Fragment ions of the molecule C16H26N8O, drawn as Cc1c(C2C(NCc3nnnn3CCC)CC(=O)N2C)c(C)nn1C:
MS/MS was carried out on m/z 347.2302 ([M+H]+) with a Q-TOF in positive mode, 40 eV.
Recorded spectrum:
Peak m/z & Rel. Int. & annotation \\
96.045 & 209 & C5H6NO+ \\
96.069 & 50 & C5H8N2+ \\
97.052 & 84 & C3H5N4+ \\
97.076 & 44 & C5H9N2+ \\
98.060 & 42 & C5H8NO+ \\
109.040 & 29 & C5H5N2O+ \\
121.040 & 33 &  \\
123.092 & 160 & C7H11N2+ \\
125.072 & 1000 & C6H9N2O+ \\
135.092 & 30 & C8H11N2+ \\
147.092 & 46 & C9H11N2+ \\
150.103 & 27 & C8H12N3+ \\
152.082 & 90 &  \\
161.100 & 26 &  \\
162.103 & 49 & C9H12N3+ \\
176.095 & 73 & C8H10N5+ \\
176.119 & 103 & C10H14N3+ \\
178.099 & 28 & C9H12N3O+ \\
204.114 & 74 & C11H14N3O+ \\
219.124 & 42 & C11H15N4O+ \\
CCS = 178.8
